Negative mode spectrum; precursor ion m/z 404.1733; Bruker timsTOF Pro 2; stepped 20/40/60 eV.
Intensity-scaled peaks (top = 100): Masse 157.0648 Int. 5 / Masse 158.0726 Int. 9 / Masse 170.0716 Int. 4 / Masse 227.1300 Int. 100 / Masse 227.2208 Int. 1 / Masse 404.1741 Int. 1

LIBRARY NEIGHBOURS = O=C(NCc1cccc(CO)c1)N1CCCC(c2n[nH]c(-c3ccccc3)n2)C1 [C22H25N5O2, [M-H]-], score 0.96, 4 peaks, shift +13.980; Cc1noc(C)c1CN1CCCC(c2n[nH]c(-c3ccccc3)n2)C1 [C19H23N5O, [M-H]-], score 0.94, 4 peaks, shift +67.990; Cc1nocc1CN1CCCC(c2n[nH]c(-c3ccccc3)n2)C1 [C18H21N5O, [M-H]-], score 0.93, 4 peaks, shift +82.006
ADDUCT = [M-H]-
CANDIDATE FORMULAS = C22H23N5O3 (+1.2 ppm), C14H24F5N5O3 (+1.6 ppm), C16H30F3NO5S (+2.2 ppm), C13H29ClFN5O6 (+3.8 ppm), C11H29Cl2N9O3 (+8.7 ppm); 106 CHNOPSFCl formulas within 10 ppm
FORMULA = C22H23N5O3
SMILES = O=C(NCc1ccc2c(c1)OCO2)N1CCCC(c2n[nH]c(-c3ccccc3)n2)C1
